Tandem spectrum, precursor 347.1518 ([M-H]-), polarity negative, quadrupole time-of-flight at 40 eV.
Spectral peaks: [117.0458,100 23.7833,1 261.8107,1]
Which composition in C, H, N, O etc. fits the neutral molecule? C20H20N4O2. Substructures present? amide, benzene ring, pyridine. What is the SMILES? O=C(NC(Cc1ccccc1)C(=O)NC1CC1)c1c[nH]c2ncccc12.
